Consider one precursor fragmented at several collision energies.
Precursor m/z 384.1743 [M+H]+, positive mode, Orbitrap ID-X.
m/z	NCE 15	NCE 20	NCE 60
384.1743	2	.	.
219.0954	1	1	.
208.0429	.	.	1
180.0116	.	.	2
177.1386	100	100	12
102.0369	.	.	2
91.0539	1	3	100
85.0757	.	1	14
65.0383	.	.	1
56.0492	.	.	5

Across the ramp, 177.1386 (C11H17N2+) is the base peak at the low end and 91.0539 (C7H7+) at the high end.
fragments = 177.1386 C11H17N2+, 91.0539 C7H7+, 85.0757 C4H9N2+
formula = C21H25N3O2S
smiles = CCOC(=O)c1ccc(NC(=S)N2CCN(Cc3ccccc3)CC2)cc1
